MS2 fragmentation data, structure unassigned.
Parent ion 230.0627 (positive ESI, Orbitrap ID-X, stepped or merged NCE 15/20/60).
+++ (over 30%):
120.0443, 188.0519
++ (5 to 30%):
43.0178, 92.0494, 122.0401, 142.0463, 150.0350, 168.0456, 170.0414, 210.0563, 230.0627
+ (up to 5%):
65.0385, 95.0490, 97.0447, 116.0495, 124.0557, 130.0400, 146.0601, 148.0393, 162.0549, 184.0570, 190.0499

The [M+H]+ assignment implies a neutral mass of 230.0627 - 1.0073 = 229.0554 Da.
Candidates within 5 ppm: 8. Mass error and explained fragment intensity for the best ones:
C5H15N3O3S2 -0.3 ppm, 20%
C10H9F2NO3 +1.6 ppm, 98%
C13H11NOS -3.1 ppm, 26%
Note: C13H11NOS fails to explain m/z 168.0456, but C10H9F2NO3 accounts for it as C8H7FNO2+.
Fragments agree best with C10H9F2NO3, which has 6 rings plus double bonds and a +1.6 ppm error.
Formulas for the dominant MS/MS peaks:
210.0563 C10H9FNO3+, loss of hydrogen fluoride (FH)
188.0519 C8H8F2NO2+, loss of ketene (C2H2O)
170.0414 C8H6F2NO+, loss of C2H4O2
168.0456 C8H7FNO2+, loss of C2H3FO
150.0350 C8H5FNO+, loss of C2H5FO2
142.0463 C7H6F2N+, loss of C3H4O3
120.0443 C7H6NO+, loss of C3H4F2O2
92.0494 C6H6N+, loss of C4H4F2O3
43.0178 C2H3O+, loss of C8H7F2NO2
Taken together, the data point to CC(=O)Nc1ccccc1C(F)(F)C(=O)O (C10H9F2NO3).
